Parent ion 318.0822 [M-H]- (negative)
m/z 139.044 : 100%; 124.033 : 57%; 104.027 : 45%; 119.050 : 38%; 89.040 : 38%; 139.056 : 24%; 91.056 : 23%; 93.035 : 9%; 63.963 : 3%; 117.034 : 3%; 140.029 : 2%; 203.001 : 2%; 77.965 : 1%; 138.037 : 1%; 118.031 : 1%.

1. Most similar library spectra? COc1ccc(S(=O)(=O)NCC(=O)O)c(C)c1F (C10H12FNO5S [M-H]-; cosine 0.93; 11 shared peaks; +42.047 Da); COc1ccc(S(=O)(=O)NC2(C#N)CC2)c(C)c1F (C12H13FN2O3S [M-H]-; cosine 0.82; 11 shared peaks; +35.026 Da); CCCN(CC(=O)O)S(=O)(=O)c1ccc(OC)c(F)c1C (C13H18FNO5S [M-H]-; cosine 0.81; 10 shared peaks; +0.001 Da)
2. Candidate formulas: C13H18FNO5S (+1.6 ppm), C12H17NO9 (-2.7 ppm), C8H13F4N5O4 (-2.8 ppm), C13H13N5O5 (-6.9 ppm), C14H17N5S2 (-9.6 ppm); 58 CHNOPSFCl formulas within 10 ppm
3. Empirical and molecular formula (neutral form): C13H18FNO5S
4. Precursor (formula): C13H17FNO5S-
5. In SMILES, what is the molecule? O(C)c1ccc(S(=O)(=O)NC(C(=O)O)C(C)C)c(C)c1F
6. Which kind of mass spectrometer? Bruker timsTOF Pro 2
7. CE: 60 eV
8. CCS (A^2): 168.5
